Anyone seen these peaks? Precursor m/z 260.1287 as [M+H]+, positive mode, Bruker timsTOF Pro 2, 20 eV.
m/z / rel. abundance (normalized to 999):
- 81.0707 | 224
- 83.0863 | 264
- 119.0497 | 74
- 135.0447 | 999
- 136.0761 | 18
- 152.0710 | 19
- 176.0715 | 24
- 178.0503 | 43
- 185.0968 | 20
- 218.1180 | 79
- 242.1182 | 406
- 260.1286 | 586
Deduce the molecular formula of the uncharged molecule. C15H17NO3
Compound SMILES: O=C(CC1C=CCC1)NCc1cccc(C(=O)O)c1
Annotated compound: 3-{[2-(cyclopent-2-en-1-yl)acetamido]methyl}benzoic acid
